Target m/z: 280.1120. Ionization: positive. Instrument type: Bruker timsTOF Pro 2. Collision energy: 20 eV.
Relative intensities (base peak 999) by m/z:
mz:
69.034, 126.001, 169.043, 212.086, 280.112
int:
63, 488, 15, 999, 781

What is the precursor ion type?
[M+H]+
Assigned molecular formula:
C13H17N3O2S
Anyone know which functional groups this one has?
amide, piperazine, thiazole
Q: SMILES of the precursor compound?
N1(C(=O)C2CC2)CCN(C(=O)c2scnc2C)CC1
